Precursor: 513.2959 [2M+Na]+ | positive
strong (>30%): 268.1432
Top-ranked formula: C14H19N3O
Which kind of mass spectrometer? Bruker timsTOF Pro 2
Which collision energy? 20 eV
CCS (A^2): 241.2
